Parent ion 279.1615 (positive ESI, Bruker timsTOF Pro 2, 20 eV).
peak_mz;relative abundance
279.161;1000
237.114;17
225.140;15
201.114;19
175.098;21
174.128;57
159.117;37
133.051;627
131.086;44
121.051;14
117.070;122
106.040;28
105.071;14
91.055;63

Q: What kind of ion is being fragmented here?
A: [M+H]+
Q: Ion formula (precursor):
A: C17H19N4+
Q: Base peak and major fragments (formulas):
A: 174.128 C12H16N+, 159.117 C12H15+, 133.051 C6H5N4+, 131.086 C10H11+, 117.070 C9H9+, 91.055 C7H7+
Q: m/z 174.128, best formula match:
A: C12H16N+
Q: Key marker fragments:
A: 91.055 = benzyl/tropylium
Q: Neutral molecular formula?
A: C17H18N4
Q: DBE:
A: 11
Q: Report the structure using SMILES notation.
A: CC1CC(c2ccccc2)CCN1c1cnc(C#N)cn1
Q: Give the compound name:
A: 5-(2-methyl-4-phenylpiperidin-1-yl)pyrazine-2-carbonitrile
